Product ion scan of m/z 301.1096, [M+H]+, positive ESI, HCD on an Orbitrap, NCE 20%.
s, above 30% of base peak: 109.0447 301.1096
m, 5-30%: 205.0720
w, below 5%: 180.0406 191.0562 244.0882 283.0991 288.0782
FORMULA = C15H13FN4O2
FRAGMENTS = 205.0720 C9H9N4O2+; 109.0447 C7H6F+
SMILES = CN(Cc1ccccc1F)C(=O)c1cccn2c(=O)[nH]nc12
